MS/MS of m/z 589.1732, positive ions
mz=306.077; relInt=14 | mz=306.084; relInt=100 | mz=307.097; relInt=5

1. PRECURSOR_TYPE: [2M+Na]+
2. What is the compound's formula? C13H12F3N3O
3. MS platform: Bruker timsTOF Pro 2
4. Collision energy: 20 eV
